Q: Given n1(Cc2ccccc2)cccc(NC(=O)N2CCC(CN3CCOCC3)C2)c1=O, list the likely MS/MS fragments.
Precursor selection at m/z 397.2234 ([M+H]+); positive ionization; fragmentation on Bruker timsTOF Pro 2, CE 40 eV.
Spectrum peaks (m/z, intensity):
masses = { 84.0820, 91.0553, 100.0769, 171.1499, 197.1296, 227.0826 };
heights = { 16, 100, 22, 89, 7, 27 };
